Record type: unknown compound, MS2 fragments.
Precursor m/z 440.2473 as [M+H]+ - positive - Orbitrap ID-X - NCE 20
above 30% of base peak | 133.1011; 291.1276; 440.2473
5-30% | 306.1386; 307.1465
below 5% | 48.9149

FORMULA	C24H33N5OS
GROUPS	amide, aniline nitrogen, thioether, benzene ring, piperidine, pyrimidine
SMILES	Cc1cc(C)c(CNC(=O)C2CCN(c3cnc(N4CCSCC4)nc3)CC2)c(C)c1
NAME	1-[2-(THIOMORPHOLIN-4-YL)PYRIMIDIN-5-YL]-N-[(2,4,6-TRIMETHYLPHENYL)METHYL]PIPERIDINE-4-CARBOXAMIDE
